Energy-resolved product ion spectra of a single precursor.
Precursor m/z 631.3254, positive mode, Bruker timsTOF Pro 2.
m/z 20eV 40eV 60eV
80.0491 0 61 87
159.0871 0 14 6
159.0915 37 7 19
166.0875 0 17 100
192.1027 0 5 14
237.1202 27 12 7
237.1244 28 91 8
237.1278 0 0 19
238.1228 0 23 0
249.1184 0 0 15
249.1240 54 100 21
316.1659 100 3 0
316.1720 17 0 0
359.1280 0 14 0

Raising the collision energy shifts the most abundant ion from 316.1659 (C17H22N3O3+) to 166.0875 (C9H12NO2+).
Ion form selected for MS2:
[2M+H]+
Composition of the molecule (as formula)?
C17H21N3O3
Elucidated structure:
COc1cc(OC)cc(N2CCC(NCc3ccc[nH]3)C2=O)c1
